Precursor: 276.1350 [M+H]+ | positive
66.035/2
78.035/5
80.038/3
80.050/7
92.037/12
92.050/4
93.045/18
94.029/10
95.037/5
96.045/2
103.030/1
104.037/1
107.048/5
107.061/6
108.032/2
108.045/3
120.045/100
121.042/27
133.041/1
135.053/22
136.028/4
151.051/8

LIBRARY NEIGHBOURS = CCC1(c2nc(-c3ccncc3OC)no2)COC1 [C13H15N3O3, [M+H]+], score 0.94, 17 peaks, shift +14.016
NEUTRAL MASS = 275.1270
FORMULA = C14H17N3O3
SMILES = COCC1(Cc2nc(-c3ccncc3OC)no2)CC1
NAME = 3-methoxy-4-(5-{[1-(methoxymethyl)cyclopropyl]methyl}-1,2,4-oxadiazol-3-yl)pyridine
INSTRUMENT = Bruker timsTOF Pro 2
COLLISION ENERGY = 60 eV
CCS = 169.1
